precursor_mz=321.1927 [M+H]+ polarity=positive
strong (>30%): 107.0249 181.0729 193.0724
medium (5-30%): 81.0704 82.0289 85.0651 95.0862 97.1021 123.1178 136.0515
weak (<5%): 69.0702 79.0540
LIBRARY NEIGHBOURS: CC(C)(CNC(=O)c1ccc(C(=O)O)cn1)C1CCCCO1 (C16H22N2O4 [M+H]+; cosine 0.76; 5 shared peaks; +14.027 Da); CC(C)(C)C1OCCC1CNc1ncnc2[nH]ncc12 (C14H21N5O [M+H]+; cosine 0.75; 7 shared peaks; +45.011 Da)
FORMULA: C16H24N4O3
FRAGMENTS: 193.0724 C8H9N4O2+; 181.0729 C7H9N4O2+; 136.0515 C6H6N3O+; 107.0249 C5H3N2O+; 81.0704 C6H9+
GROUPS: nitrile, pyrimidine
SMILES: N#Cc1c(NCC2CCOC2C(C)(C)C)n(C)c(=O)n(C)c1=O
INSTRUMENT: Bruker timsTOF Pro 2
COLLISION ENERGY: 40 eV
CCS: 178.8
